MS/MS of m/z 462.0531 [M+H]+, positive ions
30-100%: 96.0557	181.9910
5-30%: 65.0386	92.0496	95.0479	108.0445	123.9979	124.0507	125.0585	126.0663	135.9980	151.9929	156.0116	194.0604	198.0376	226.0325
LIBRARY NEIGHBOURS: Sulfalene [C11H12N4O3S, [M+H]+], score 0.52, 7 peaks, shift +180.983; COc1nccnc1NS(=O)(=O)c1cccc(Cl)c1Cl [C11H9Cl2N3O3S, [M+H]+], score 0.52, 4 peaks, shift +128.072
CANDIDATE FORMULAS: C17H11N5O11 (+0.7 ppm), C18H15N5O6S2 (-1.2 ppm), C13H21ClF4NO6PS (+1.4 ppm), C15H8FN9O8 (-4.7 ppm); 193 CHNOPSFCl formulas within 5 ppm
FORMULA: C18H15N5O6S2
FRAGMENTS: 181.9910 C7H4NO3S+, 125.0585 C5H7N3O+, 96.0557 C4H6N3+
RDBE: 14
NAME: Necrosulfonamide
SMILES: COc1nccnc1NS(=O)(=O)c1ccc(NC(=O)C=Cc2ccc([N+](=O)[O-])s2)cc1
INSTRUMENT: Orbitrap ID-X
COLLISION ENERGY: NCE 60%
